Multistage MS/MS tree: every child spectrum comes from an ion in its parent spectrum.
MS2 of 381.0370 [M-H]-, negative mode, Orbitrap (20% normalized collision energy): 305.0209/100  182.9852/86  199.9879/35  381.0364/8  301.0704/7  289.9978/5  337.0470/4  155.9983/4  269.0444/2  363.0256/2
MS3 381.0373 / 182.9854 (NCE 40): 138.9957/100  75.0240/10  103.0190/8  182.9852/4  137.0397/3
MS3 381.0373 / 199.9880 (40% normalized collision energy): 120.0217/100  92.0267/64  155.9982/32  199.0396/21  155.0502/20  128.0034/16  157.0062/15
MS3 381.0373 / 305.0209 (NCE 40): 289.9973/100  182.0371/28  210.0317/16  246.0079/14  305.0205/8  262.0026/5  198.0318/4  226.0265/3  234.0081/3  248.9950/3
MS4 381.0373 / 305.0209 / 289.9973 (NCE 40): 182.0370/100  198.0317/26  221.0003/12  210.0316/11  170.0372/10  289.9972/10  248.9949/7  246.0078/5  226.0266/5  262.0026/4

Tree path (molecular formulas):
C17H14ClO8-, minus C9H10O5 gives C8H4ClO3-
C17H14ClO8-, minus C9H9O4 gives C8H5ClO4-
C17H14ClO8-, minus C2H4O3 gives C15H10ClO5-, minus CH3 gives C14H7ClO5-
Formula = C17H15ClO8
Class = Benzenoids > Benzene and substituted derivatives > Diphenylethers
Smiles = COC(=O)c1cc(O)cc(OC)c1Oc1c(Cl)c(C)cc(O)c1C(=O)O
